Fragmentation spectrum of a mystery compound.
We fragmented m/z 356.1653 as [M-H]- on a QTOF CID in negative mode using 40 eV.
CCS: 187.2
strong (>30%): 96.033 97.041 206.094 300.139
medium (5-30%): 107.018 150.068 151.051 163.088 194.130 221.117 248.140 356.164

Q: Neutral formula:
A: C16H27N3O4S
Q: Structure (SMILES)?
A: C(CCN1CCC(C(=O)Nc2cc(C)on2)CC1)S(=O)(=O)C(C)C
